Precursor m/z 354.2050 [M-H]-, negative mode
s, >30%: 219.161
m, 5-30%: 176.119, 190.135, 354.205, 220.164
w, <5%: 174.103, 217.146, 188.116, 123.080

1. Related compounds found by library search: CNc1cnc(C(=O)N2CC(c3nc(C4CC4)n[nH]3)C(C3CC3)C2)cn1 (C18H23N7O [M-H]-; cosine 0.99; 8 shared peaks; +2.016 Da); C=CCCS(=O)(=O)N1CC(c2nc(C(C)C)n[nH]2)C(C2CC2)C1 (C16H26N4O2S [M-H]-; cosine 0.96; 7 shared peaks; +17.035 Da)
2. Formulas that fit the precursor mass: C18H25N7O (+0.6 ppm), C16H35FNO2PS (+3.6 ppm), C15H29N7OS (-8.9 ppm); 35 CHNOPSFCl formulas within 10 ppm
3. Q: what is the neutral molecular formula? C18H25N7O
4. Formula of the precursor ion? C18H24N7O-
5. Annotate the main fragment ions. 219.161 C12H19N4-, 190.135 C11H16N3-, 176.119 C10H14N3-
6. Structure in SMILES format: CNc1cnc(C(=O)N2CC(c3nc(C(C)C)n[nH]3)C(C3CC3)C2)cn1
7. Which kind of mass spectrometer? Bruker timsTOF Pro 2
8. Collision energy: 40 eV
9. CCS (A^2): 198.9
